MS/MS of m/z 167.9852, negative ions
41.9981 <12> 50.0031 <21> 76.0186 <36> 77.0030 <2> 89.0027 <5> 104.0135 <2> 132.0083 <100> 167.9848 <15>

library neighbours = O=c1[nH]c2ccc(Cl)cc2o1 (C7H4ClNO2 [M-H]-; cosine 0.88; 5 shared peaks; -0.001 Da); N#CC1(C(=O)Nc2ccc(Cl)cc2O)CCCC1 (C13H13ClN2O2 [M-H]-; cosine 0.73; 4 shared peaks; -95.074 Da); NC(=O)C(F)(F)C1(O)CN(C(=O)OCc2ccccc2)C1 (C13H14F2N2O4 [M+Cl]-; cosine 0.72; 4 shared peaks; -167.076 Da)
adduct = [M-H]-
candidate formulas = C6H4NO3P (-2.4 ppm), C7H4ClNO2 (-3.4 ppm)
formula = C7H4ClNO2
class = Benzoxazoles / Benzoxazolones
name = chlorzoxazone
smiles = O=c1[nH]c2cc(Cl)ccc2o1
instrument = Orbitrap ID-X
collision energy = NCE 60%
